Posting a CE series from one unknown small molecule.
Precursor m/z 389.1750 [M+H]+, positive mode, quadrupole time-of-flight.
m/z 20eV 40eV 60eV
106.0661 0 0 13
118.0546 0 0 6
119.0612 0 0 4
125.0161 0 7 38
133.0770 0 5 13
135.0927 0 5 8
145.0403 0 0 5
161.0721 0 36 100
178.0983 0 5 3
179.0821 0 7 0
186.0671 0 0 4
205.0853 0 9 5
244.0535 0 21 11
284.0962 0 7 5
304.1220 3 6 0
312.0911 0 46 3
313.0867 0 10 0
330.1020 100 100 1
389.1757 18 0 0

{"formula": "C20H25ClN4O2", "smiles": "CC(C)NC(=O)c1cnn2c1CC(CNC(=O)Cc1cccc(Cl)c1)CC2"}
